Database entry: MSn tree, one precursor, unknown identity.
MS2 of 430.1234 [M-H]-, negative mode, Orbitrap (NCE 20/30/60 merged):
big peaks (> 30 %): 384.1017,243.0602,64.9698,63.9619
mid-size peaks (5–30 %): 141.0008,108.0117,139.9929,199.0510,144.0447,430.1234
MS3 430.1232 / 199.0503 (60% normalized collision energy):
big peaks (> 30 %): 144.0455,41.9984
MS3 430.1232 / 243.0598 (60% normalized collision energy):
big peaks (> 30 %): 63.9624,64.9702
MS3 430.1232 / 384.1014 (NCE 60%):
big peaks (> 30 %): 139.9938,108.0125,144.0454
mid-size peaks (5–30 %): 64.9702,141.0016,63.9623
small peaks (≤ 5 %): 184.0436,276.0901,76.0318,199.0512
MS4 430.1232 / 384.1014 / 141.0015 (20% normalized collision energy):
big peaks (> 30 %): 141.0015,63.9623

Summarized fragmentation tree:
C21H21FN3O4S-, minus C2H3F gives C19H18N3O4S-
Best-fit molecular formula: C21H22FN3O4S
SMILES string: O=C(NCCS(=O)(=O)N1CCN(c2ccccc2F)CC1)c1cc2ccccc2o1
